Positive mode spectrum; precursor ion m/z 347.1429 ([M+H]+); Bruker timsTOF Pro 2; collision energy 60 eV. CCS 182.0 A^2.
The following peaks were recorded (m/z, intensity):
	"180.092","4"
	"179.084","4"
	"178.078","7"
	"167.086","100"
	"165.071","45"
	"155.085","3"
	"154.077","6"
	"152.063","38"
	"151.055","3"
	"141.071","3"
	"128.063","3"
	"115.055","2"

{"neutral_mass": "346.1351", "precursor_ion": "C18H23N2O3S+", "fragments": "178.078 C14H10+; 167.086 C13H11+; 165.071 C13H9+; 155.085 C12H11+; 154.077 C12H10+; 152.063 C12H8+", "formula": "C18H22N2O3S", "rdbe": "9", "groups": "amide; sulfonamide; benzene ring", "name": "N-(1-{[1,1'-biphenyl]-4-yl}propan-2-yl)-2-(methylsulfamoyl)acetamide", "smiles": "CNS(=O)(=O)CC(=O)NC(C)Cc1ccc(-c2ccccc2)cc1"}
